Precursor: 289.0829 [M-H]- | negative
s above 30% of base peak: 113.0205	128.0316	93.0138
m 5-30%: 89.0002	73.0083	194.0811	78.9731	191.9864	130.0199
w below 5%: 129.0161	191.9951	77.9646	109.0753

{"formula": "C12H16F2N2O2S", "fragments": "191.9951 C6H4F2NO2S-, 130.0199 C4H6N2OS-, 113.0205 C6H3F2-, 93.0138 C6H2F-, 78.9731 HNO2S-, 77.9646 NO2S-, 73.0083 C6H-", "rdbe": "5", "smiles": "CC1NCCCC1NS(=O)(=O)c1ccc(F)c(F)c1", "instrument": "Bruker timsTOF Pro 2", "collision_energy": "60 eV", "ccs": "159.8"}
